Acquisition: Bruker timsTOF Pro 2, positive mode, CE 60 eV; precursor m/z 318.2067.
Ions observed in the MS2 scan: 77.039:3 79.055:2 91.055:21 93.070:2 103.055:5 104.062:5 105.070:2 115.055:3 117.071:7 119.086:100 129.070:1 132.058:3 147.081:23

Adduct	[M+H]+
Formula	C19H27NO3
Groups	amide, benzene ring, piperidine
Smiles	C(=O)(C1COc2cc(C)c(C)cc21)N1CCC(C)(OCC)CC1
